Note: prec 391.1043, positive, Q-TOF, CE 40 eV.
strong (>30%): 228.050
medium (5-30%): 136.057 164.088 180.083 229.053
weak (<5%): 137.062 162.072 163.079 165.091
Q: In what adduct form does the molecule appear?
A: [M+H]+
Q: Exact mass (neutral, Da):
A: 390.0962
Q: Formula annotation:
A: C18H16F2N4O2S
Q: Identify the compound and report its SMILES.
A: O=S1(=O)CCCN1c1ccc(CNc2ncnc3ccc(F)cc23)cc1F
